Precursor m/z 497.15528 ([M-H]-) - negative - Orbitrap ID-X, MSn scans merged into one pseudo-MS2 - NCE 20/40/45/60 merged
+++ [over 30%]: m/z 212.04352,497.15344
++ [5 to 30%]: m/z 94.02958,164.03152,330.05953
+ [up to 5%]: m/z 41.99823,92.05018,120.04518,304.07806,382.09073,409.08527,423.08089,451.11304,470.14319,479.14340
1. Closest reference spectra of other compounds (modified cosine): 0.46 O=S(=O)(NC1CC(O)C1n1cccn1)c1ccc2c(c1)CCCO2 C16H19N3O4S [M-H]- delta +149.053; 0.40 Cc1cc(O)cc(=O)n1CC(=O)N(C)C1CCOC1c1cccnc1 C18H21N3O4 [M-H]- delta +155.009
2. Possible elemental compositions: C24H21F3N6O3 (-0.3 ppm), C18H35Cl2F2N2O5P (-0.6 ppm), C16H28FN6O9P (-2.8 ppm), C12H24F5N10O4P (-2.9 ppm); 203 CHNOPSFCl formulas within 5 ppm
3. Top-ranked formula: C24H21F3N6O3
4. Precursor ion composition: C24H20F3N6O3-
5. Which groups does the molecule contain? amide; pyridine; pyrazole; trifluoromethyl
6. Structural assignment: CCOCCn1cc(C(=O)Nc2ccc(-n3nc(-c4cccnc4)cc3C(F)(F)F)cn2)ccc1=O
